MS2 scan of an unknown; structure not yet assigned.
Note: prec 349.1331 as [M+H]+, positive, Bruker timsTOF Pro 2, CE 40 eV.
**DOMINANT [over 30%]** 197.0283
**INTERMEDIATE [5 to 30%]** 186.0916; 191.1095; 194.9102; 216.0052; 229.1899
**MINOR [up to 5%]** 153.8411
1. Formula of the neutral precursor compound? C16H20N4O3S
2. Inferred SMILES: O=S(=O)(c1ccc2c(c1)CCCO2)N1CCCC(n2ccnn2)C1
3. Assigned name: 1-(3,4-dihydro-2H-1-benzopyran-6-sulfonyl)-3-(1H-1,2,3-triazol-1-yl)piperidine
